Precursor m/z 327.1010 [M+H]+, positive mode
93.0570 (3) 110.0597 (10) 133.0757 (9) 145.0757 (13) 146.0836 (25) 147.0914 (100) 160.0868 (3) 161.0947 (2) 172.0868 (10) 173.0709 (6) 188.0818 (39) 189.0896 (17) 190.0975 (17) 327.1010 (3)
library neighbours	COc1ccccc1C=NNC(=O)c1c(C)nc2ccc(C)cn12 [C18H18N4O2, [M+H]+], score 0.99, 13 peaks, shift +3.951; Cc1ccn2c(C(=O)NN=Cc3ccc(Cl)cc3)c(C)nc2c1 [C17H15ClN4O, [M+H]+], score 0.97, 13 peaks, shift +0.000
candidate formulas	C17H15ClN4O (+0.9 ppm), C13H16FN4O3P (-2.1 ppm), C17H23ClS2 (+2.3 ppm), C11H16F2N2O7 (+3.6 ppm), C16H20Cl2N2O (-4.7 ppm); 39 CHNOPSFCl formulas within 5 ppm
formula	C17H15ClN4O
groups	amide, benzene ring, pyridine, imidazole, aryl chloride
smiles	Cc1ccc2nc(C)c(C(=O)NN=Cc3cccc(Cl)c3)n2c1
instrument	Orbitrap ID-X
collision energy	45% (normalized)
